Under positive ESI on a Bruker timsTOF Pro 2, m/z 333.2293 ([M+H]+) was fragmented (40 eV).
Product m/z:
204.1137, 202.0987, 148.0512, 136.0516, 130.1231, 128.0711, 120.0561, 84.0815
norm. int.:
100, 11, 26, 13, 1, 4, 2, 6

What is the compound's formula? C18H28N4O2
What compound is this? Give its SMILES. c1(N2CCCCC2)ncccc1NC(=O)N1CCCC(OCC)C1
Structure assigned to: 3-ethoxy-N-[2-(piperidin-1-yl)pyridin-3-yl]piperidine-1-carboxamide
